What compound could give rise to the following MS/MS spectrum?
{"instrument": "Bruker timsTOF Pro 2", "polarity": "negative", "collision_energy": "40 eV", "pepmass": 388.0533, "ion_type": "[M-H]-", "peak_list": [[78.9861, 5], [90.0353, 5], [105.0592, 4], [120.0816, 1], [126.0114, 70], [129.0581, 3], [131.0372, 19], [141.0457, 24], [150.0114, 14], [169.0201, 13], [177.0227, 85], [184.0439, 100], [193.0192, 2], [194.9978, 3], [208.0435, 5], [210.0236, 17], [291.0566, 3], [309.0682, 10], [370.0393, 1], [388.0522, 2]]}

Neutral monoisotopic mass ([M-H]-): 388.0533 + 1.0073 = 389.0606 Da
10 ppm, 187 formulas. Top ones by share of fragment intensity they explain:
C10H16N9O2PS2 -0.1 ppm, 100%
C13H13F2N5O5S +0.1 ppm, 100%
C15H10F2N7O2P +1.1 ppm, 100%
C18H16ClN3O3S +1.3 ppm, 100%
C17H16N3O4PS +1.7 ppm, 100%
Although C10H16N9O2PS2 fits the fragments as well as C18H16ClN3O3S does, the formula is C18H16ClN3O3S (+1.3 ppm, RDBE 12).
Breaking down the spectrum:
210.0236 C9H8NO3S-, loss of C9H7ClN2
184.0439 C8H10NO2S-, loss of C10H5ClN2O
177.0227 C9H6ClN2-, loss of C9H9NO3S
141.0457 C9H5N2-, loss of C9H10ClNO3S
78.9861 CH3O2S-, loss of C17H12ClN3O
Fragment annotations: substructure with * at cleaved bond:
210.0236 *C(=O)Nc1cccc(S(C)(=O)=O)c1C
184.0439 *Nc1cccc(S(C)(=O)=O)c1C
177.0227 *c1cnn(-c2ccccc2Cl)c1
141.0457 *c1cnn(-c2ccccc2*)c1
Matched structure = 1-(2-chlorophenyl)-N-(3-methanesulfonyl-2-methylphenyl)-1H-pyrazole-4-carboxamide, C18H16ClN3O3S, Cc1c(NC(=O)c2cnn(-c3ccccc3Cl)c2)cccc1S(C)(=O)=O
